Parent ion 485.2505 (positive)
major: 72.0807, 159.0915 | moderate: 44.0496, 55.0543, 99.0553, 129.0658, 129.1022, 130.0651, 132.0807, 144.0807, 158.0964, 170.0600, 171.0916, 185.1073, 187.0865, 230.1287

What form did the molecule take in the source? [M+H]+. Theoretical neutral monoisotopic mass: 484.2434. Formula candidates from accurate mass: C22H34F2N6O2S (0.0 ppm), C24H32N6O5 (-0.4 ppm), C25H33FN6OS (+2.4 ppm), C22H45O5PS2 (-2.8 ppm), C23H35F2N4O3P (+3.6 ppm); 93 CHNOPSFCl formulas within 5 ppm. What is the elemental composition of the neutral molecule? C24H32N6O5. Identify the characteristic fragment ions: 159.0915 = tryptophan immonium; 130.0651 = indolylmethyl (quinolinium); 72.0807 = valine immonium. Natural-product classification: Amino acids and Peptides / Oligopeptides. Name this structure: Segetalin b. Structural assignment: CC1NC(=O)C(Cc2c[nH]c3ccccc23)NC(=O)C(C)NC(=O)C(C(C)C)NC(=O)CNC1=O. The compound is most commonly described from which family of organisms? Caryophyllaceae. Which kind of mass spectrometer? Orbitrap ID-X. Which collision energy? NCE 60.
